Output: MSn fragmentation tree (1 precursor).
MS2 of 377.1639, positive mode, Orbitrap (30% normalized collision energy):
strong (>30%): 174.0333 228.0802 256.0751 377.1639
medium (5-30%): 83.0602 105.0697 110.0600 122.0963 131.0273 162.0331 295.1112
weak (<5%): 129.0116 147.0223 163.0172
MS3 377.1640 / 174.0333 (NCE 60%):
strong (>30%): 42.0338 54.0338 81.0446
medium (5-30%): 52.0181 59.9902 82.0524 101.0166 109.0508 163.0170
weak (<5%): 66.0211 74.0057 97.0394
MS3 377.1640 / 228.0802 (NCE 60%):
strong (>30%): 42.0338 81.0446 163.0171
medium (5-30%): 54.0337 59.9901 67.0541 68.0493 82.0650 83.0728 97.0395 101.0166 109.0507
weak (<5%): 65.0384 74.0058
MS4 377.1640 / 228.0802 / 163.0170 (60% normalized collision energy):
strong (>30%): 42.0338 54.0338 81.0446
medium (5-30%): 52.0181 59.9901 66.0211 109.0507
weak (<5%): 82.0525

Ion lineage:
C18H25N4O3S+, minus C13H17NO gives C5H8N3O2S+
C18H25N4O3S+, minus C9H11NO gives C9H14N3O2S+
Adduct: [M+H]+
Formula: C18H24N4O3S
Smiles: Cn1cnc(S(=O)(=O)N2CCC(C(=O)NCCc3ccccc3)CC2)c1
Name: 1-[(1-methyl-1H-imidazol-4-yl)sulfonyl]-N-(2-phenylethyl)piperidine-4-carboxamide
